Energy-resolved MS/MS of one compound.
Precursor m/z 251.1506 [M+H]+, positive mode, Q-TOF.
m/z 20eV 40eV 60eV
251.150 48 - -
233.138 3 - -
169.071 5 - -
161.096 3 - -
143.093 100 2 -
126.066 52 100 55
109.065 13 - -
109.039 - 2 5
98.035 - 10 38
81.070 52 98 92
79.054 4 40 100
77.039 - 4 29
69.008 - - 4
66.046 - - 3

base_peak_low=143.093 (C5H11N4O+); base_peak_high=79.054 (C6H7+)
Fragments: 143.093 C5H11N4O+; 126.066 C5H8N3O+; 109.065 C7H9O+; 98.035 C3H4N3O+; 81.070 C6H9+; 79.054 C6H7+; 77.039 C6H5+
Formula: C12H18N4O2
Smiles: O=C(NCCCc1nc(=O)[nH][nH]1)C1CC2CC2C1
